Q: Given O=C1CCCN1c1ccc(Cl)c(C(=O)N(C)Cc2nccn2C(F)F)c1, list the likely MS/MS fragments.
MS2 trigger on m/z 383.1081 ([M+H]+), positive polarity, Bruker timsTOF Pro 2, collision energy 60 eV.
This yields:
+++ > 30 %: 166.006, 194.038, 222.032 [C11H9ClNO2+] | ++ 5–30 %: 81.046, 115.055, 117.058, 130.066, 131.042 [C5H5F2N2+], 131.074, 138.011, 139.019, 166.043 | + ≤ 5 %: 99.001, 103.055, 126.011, 151.990
Ion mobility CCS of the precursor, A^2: 176.2
